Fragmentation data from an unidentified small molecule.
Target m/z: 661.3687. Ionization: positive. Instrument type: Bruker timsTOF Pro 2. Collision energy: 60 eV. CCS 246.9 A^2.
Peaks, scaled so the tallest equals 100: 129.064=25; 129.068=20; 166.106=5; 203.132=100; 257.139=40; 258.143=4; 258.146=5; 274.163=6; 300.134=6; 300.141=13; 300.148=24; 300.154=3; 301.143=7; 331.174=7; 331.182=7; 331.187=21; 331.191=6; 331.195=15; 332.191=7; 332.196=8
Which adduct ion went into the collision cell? [2M+H]+. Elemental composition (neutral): C16H22N6O2. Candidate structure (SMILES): CNC(=O)NCCc1nc(-c2ccc(N3CCCCC3)nc2)no1.
